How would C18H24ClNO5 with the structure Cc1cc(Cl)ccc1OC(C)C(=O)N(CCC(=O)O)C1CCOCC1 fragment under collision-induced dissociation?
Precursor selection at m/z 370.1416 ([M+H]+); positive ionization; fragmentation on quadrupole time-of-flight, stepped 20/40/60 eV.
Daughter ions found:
268.074 <100%> C13H15ClNO3+
169.042 <86%> C9H10ClO+
286.085 <63%> C13H17ClNO4+
125.016 <31%> C7H6Cl+
85.065 <20%> C5H9O+
174.113 <19%> C8H16NO3+
370.143 <19%> C18H25ClNO5+
352.132 <14%> C18H23ClNO4+
114.092 <14%> C6H12NO+
105.070 <13%> C8H9+
141.010 <10%> C7H6ClO+
226.064 <10%>
126.055 <9%> C6H8NO2+
141.047 <9%> C8H10Cl+
128.071 <8%> C6H10NO2+
134.072 <8%>
Ion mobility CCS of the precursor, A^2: 249.6
